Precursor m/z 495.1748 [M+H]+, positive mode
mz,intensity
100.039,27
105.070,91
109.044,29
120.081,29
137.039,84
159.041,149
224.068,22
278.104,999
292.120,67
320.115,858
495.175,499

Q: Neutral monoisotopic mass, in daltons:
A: 494.1678
Q: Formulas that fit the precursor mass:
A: C25H21F3N6O2 (-0.6 ppm), C13H30ClF2N10O2PS (+1.4 ppm), C27H25ClF2N4O (-2.0 ppm), C20H24F6N6S (-2.5 ppm); 186 CHNOPSFCl formulas within 5 ppm
Q: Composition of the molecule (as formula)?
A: C25H21F3N6O2
Q: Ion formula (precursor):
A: C25H22F3N6O2+
Q: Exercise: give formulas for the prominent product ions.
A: 320.115 C17H14N5O2+, 278.104 C15H12N5O+
Q: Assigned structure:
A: COc1ccc(-c2cc3c4nnc(CCC(=O)NCc5ccccc5C(F)(F)F)n4ccn3n2)cc1
Q: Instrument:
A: Orbitrap ID-X
Q: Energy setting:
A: stepped or merged NCE 20/45/60
